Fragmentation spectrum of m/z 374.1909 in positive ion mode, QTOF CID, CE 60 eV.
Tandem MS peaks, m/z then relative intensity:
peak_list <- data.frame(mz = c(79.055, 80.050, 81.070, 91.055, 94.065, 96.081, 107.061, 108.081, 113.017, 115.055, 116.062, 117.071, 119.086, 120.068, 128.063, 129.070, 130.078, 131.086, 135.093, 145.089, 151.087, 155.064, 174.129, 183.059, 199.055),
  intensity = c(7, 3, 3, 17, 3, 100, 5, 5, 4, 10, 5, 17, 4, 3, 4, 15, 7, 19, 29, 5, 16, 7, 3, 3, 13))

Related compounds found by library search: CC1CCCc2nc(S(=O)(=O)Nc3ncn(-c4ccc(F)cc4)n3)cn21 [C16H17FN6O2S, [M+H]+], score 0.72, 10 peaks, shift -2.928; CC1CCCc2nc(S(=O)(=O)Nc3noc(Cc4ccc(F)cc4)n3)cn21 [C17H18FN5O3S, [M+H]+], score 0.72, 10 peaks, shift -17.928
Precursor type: [M+H]+
Provide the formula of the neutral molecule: C20H27N3O2S
Major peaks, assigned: 135.093 C8H11N2+, 131.086 C10H11+, 117.071 C9H9+
Do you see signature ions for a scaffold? 91.055 = benzyl/tropylium
Output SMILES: CCc1ccc(C2CCN(S(=O)(=O)c3cn4c(n3)CCCC4C)C2)cc1
